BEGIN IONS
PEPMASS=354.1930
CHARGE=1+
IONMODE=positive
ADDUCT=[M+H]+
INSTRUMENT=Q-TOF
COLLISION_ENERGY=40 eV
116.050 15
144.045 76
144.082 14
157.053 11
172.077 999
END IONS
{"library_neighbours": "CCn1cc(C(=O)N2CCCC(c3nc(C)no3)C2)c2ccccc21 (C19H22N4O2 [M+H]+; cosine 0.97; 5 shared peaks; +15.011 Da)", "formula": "C19H23N5O2", "fragments": "172.077 C11H10NO+; 144.045 C9H6NO+", "smiles": "n1nc(C2CN(C(=O)c3cn(CC)c4ccccc34)CC2OC)cn1C"}
